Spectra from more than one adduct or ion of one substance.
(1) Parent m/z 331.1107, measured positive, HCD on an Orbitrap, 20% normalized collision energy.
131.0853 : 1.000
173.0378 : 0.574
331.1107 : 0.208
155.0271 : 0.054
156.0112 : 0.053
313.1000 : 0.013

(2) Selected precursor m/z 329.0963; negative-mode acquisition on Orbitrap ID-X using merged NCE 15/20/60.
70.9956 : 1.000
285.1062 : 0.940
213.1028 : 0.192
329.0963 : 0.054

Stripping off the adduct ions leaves 330.1034 from 331.1107 as [M+H]+; 330.1036 from 329.0963 as [M-H]-.
FORMULA: C17H18N2O3S
FRAGMENTS: from the [M+H]+ precursor, 173.0378 C6H9N2O2S+; 156.0112 C6H6NO2S+; 155.0271 C6H7N2OS+; 131.0853 C10H11+
SMILES: Cc1nc(CNC(=O)C2CCCc3ccccc32)sc1C(=O)O
